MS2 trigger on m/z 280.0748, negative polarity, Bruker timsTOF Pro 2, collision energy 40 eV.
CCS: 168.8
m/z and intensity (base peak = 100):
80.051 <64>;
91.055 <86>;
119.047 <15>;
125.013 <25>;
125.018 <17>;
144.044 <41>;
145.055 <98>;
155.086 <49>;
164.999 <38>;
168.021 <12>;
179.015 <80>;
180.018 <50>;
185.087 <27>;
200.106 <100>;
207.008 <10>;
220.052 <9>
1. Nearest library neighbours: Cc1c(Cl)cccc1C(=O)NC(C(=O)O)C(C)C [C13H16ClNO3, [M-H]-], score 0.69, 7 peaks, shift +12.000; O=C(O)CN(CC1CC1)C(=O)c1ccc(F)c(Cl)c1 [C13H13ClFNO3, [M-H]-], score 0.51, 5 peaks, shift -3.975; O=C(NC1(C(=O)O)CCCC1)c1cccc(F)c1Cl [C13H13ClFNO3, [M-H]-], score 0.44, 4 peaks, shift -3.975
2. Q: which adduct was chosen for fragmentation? [M-H]-
3. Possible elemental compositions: C7H15F4N3O2S (-0.1 ppm), C14H16ClNO3 (+0.7 ppm), C12H15N3O3S (-4.8 ppm), C12H13ClFN5 (-8.1 ppm), C7H10F3N7O2 (-9.7 ppm); 31 CHNOPSFCl formulas within 10 ppm
4. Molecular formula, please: C14H16ClNO3
5. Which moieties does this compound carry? carboxylic acid; amide; benzene ring; aryl chloride
6. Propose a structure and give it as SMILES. Cc1c(Cl)cccc1C(=O)NC(CC1CC1)C(=O)O
